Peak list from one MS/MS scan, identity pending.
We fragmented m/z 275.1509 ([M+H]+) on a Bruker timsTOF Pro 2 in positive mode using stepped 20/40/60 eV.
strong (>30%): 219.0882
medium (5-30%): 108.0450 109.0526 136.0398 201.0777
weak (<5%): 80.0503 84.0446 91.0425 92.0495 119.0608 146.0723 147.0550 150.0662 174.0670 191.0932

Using [M+H]+, the arithmetic 275.1509 - 1.0073 gives 274.1436 Da for M.
Elemental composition C14H18N4O2 (+2.4 ppm, RDBE 8), picked from 13 formulas within 10 ppm.
How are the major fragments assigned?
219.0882 C10H11N4O2+, loss of butene (C4H8)
201.0777 C10H9N4O+, loss of C4H10O
136.0398 C7H6NO2+, loss of C7H13N3
108.0450 C6H6NO+, loss of C8H13N3O
Candidate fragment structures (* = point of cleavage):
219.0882 *n1cc(NC(=O)c2cc(C)nc(O)c2)cn1
201.0777 *c1cc(C(=O)Nc2cnn(*)c2)cc(C)n1
136.0398 *C(=O)c1cc(C)nc(O)c1
108.0450 *c1cc(C)nc(O)c1
ID: Cc1cc(C(=O)Nc2cnn(C(C)(C)C)c2)cc(O)n1  FORMULA: C14H18N4O2
